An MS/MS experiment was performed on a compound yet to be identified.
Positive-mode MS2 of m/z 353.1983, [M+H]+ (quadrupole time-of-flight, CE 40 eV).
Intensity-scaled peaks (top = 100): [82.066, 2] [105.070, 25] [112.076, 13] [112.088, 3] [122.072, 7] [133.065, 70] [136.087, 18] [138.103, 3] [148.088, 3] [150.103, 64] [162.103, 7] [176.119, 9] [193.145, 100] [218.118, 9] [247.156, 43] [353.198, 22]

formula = C20H24N4O2
rdbe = 11
groups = amide; aniline nitrogen; benzene ring
smiles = Cc1ccc(N2CCCN(C(=O)C3CCc4ccccc4O3)CC2)nn1
name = 1-(3,4-dihydro-2H-1-benzopyran-2-carbonyl)-4-(6-methylpyridazin-3-yl)-1,4-diazepane
